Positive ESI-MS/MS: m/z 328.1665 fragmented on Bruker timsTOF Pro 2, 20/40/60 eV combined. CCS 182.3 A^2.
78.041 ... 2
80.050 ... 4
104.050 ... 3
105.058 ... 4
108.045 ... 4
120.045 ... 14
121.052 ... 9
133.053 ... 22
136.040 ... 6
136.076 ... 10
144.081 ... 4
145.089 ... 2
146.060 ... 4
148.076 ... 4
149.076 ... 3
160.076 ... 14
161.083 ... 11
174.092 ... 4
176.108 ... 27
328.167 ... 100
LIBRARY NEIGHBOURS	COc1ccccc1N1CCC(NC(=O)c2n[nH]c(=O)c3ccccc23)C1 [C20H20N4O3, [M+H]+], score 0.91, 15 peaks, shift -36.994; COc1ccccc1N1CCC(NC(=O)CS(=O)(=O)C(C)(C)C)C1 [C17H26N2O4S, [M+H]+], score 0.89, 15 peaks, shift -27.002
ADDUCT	[M+H]+
FORMULA	C18H21N3O3
RDBE	10
SMILES	COc1ccccc1N1CCC(NC(=O)c2ccn(C)c(=O)c2)C1
